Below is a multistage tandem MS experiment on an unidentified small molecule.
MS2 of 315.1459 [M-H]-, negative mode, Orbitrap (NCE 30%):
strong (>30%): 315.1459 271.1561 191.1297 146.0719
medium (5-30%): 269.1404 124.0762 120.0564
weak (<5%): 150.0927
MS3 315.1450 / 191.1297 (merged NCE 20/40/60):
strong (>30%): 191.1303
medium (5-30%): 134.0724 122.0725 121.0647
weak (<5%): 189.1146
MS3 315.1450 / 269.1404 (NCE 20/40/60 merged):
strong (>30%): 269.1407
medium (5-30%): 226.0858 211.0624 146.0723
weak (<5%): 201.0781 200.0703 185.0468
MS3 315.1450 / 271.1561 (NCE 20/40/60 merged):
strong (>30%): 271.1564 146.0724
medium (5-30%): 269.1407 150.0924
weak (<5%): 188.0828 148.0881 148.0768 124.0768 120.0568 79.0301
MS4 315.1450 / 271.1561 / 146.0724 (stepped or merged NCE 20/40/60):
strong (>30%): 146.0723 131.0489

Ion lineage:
C16H19N4O3-, minus C6H4O3 gives C10H15N4-
C16H19N4O3-, minus CH2O2 gives C15H17N4O-
C16H19N4O3-, minus CO2 gives C15H19N4O-, minus C7H11NO gives C8H8N3-
MolecularFormula:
C16H20N4O3
Assigned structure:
Cc1nn(C)c2ncc(C(=O)N3CCCC(CC(=O)O)C3)cc12
